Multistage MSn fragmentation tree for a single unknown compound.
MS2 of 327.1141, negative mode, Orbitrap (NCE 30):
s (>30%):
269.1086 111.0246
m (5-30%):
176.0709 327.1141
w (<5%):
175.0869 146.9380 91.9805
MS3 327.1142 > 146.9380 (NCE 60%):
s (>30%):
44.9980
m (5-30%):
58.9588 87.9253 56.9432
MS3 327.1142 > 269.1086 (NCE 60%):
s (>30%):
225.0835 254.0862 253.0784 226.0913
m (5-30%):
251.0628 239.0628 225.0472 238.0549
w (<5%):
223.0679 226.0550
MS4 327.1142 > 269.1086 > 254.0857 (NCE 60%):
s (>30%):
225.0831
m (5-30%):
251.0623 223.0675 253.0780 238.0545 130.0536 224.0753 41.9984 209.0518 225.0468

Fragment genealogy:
C18H16FN2O3- -(C2H2O2)-> C16H14FN2O- -(CH3)-> C15H11FN2O-
ADDUCT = [M-H]-
FORMULA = C18H17FN2O3
SMILES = CN1C(=O)CCc2cc(NC(=O)COc3ccc(F)cc3)ccc21
